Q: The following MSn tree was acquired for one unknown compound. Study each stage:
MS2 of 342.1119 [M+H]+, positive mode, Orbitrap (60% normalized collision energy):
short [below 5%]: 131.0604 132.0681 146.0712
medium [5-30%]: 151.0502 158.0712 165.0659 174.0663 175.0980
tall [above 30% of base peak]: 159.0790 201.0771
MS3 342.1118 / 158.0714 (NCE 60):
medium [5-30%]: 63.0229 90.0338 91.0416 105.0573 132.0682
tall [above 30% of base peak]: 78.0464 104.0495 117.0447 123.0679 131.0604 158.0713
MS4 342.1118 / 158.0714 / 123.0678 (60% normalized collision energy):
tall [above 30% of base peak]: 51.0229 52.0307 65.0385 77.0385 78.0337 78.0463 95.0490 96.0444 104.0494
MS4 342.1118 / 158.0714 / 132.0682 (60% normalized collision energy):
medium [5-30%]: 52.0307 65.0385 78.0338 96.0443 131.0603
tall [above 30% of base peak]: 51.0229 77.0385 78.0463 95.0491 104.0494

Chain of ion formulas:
C17H17ClN5O+, minus C8H9ClN2O gives C9H8N3+, minus CN gives C8H8N2+
- Give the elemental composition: C17H16ClN5O
- Annotated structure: O=C(NCc1cccc(Cl)c1)NCc1ccnc(-n2ccnc2)c1
